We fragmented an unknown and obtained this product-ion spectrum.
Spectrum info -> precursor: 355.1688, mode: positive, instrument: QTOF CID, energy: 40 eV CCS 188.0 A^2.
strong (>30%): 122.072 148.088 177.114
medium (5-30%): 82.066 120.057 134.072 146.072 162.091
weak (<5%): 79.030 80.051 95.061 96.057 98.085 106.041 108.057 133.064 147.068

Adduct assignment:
[M+H]+
Candidate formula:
C18H19FN6O
Enter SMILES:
Cc1cc(-c2noc(CN3CCN(c4cnccn4)CC3)n2)ccc1F
